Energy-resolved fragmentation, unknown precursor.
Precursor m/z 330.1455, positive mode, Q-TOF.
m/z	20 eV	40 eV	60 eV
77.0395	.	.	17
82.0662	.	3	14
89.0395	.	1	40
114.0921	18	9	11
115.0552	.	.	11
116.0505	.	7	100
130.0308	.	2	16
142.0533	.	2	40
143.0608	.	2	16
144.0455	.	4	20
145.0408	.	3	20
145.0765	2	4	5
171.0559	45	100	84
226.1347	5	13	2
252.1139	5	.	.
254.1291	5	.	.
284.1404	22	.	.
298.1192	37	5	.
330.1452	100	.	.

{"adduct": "[M+H]+", "formula": "C17H19N3O4", "smiles": "COCC1(C(=O)O)CCCN1C(=O)c1ccnn1-c1ccccc1"}
